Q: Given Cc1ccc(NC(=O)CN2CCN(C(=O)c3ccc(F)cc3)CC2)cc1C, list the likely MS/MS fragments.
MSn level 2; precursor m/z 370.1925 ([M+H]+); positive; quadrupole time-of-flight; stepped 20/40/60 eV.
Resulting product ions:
Dominant (>30%) at m/z 123.025 [C7H4FO+], 221.109 [C12H14FN2O+], 370.194 [C21H25FN3O2+].
Intermediate (5-30%) at m/z 95.029 [C6H4F+], 99.092 [C5H11N2+], 166.067 [C9H9FNO+].
Minor (<5%) at m/z 192.082 [C11H11FNO+], 75.023 [C6H3+].
